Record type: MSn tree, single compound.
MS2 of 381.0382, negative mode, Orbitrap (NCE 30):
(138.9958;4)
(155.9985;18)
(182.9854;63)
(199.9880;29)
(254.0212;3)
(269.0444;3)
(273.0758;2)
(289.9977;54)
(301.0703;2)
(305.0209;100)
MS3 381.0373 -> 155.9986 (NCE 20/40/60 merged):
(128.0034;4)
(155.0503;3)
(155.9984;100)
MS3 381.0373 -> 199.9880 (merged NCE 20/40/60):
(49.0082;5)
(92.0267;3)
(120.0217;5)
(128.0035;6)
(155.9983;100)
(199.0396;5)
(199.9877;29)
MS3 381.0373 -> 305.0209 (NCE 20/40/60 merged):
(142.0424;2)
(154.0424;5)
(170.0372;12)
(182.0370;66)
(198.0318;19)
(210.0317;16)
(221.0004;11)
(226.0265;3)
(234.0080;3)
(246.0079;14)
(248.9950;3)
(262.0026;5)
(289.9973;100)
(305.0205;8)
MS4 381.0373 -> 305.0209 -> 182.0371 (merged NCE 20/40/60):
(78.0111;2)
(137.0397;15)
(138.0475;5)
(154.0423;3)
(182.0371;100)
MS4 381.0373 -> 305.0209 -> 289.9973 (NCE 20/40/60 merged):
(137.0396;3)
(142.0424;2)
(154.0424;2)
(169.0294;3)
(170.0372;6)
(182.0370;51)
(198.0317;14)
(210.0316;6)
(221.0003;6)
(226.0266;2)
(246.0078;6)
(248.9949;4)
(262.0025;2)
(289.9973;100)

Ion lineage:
C17H14ClO8- -(C10H9O6)-> C7H5ClO2-
C17H14ClO8- -(C9H9O4)-> C8H5ClO4-
C17H14ClO8- -(C2H4O3)-> C15H10ClO5- -(CH3)-> C14H7ClO5-
Ion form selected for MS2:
[M-H]-
What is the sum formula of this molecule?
C17H15ClO8
To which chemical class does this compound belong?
Diphenylethers
Translate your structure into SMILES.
COC(=O)c1cc(O)cc(OC)c1Oc1c(Cl)c(C)cc(O)c1C(=O)O
